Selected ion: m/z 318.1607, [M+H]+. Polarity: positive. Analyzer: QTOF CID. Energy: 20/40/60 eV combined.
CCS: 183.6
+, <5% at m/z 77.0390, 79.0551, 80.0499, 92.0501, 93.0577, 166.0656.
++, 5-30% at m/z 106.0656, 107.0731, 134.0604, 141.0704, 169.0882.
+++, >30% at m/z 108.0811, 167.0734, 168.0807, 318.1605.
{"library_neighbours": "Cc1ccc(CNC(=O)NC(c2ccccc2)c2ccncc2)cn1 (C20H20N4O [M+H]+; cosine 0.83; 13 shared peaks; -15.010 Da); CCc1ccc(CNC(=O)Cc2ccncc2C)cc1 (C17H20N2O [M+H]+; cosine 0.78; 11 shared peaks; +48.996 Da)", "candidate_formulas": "C20H19N3O (+1.9 ppm), C18H24NO2P (-3.3 ppm), C11H22F3N3O4 (-8.9 ppm); 30 CHNOPSFCl formulas within 10 ppm", "formula": "C20H19N3O", "fragments": "169.0882 C12H11N+; 168.0807 C12H10N+; 167.0734 C12H9N+; 108.0811 C7H10N+; 107.0731 C7H9N+", "smiles": "Cc1cnccc1CC(=O)NC(c1ccccc1)c1ccncc1"}
